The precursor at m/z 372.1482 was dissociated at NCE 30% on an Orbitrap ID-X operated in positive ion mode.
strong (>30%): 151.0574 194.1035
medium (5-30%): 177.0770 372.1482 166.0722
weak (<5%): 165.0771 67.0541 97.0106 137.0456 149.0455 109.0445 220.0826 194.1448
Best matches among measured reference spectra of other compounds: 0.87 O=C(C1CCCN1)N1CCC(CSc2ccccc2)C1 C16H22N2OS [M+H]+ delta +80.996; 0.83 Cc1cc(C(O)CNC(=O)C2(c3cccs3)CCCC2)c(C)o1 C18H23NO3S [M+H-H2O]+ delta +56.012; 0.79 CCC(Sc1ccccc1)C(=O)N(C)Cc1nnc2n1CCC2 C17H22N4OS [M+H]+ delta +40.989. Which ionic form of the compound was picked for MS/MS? [M+H]+. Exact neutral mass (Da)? 371.1416. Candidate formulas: C17H25NO6S (+1.8 ppm), C18H21N5O2S (-1.8 ppm), C12H27Cl2N7S (-4.4 ppm), C10H19F6N5O3 (+4.6 ppm), C15H22FN5O3S (-4.9 ppm); 40 CHNOPSFCl formulas within 5 ppm. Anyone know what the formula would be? C18H21N5O2S. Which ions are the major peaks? 194.1035 C8H12N5O+; 177.0770 C8H9N4O+; 166.0722 C6H8N5O+; 165.0771 C7H9N4O+; 151.0574 C9H11S+. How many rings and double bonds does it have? 11. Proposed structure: c1cnc(OCC)c2nnc(CNC(=O)C3(c4cccs4)CCCC3)n12.
